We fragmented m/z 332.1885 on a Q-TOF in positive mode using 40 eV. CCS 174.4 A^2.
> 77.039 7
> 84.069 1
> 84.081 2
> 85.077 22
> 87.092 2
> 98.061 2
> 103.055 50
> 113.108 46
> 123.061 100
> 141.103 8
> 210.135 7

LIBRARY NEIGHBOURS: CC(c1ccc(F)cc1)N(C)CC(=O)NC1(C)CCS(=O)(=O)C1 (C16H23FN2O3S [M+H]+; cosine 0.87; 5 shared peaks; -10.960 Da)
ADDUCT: [M+H]+
FORMULA: C17H22FN5O
PRECURSOR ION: C17H23FN5O+
FRAGMENTS: 210.135 C9H16N5O+, 141.103 C7H13N2O+, 123.061 C8H8F+, 113.108 C6H13N2+, 103.055 C8H7+, 85.077 C4H9N2+
SMILES: C1CN(C(C)c2cccc(F)c2)CCN1C(=O)C(C)n1cncn1
